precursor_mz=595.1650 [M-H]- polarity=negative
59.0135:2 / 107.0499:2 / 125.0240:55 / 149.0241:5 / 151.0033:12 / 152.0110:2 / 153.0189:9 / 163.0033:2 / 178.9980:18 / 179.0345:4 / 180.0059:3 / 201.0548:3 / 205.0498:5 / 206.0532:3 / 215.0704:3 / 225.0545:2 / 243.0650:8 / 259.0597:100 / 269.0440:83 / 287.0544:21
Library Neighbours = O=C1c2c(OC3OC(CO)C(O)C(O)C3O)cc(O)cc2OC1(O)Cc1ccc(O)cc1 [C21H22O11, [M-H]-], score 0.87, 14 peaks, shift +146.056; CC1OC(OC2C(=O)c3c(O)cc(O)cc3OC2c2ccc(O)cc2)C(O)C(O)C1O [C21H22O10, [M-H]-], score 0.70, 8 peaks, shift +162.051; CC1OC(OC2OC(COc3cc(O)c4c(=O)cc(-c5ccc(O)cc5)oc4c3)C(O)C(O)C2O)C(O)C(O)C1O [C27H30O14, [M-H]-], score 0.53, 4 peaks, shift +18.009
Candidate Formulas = C15H36Cl2F2N8O8S (+0.1 ppm), C26H39Cl2F5OS2 (-2.8 ppm), C27H32O15 (-3.1 ppm), C27H25F5N4O6 (+4.8 ppm); 425 CHNOPSFCl formulas within 5 ppm
Formula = C27H32O15
Fragments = 287.0544 C15H11O6-; 269.0440 C15H9O5-; 259.0597 C14H11O5-; 243.0650 C14H11O4-; 178.9980 C8H3O5-; 153.0189 C7H5O4-; 151.0033 C7H3O4-; 125.0240 C6H5O3-
Class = Flavonoids / Flavonoid glycosides
Smiles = CC1OC(OCC2OC(Oc3cc(O)cc4c3C(=O)C(O)(Cc3ccc(O)cc3)O4)C(O)C(O)C2O)C(O)C(O)C1O
Instrument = Orbitrap ID-X
Collision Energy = 45% (normalized)
